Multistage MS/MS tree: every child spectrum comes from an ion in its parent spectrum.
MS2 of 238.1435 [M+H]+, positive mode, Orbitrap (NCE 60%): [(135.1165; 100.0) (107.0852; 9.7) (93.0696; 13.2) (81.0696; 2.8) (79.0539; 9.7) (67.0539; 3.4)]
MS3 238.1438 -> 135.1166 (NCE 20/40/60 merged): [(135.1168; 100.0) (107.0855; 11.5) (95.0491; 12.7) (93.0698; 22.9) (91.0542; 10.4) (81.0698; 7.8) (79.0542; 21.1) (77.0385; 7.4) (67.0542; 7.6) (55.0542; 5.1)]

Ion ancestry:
C13H20NO3+ -(C3H5NO3)-> C10H15+
FORMULA: C13H19NO3
SMILES: O=C(O)CNC(=O)C12CC3CC(CC(C3)C1)C2
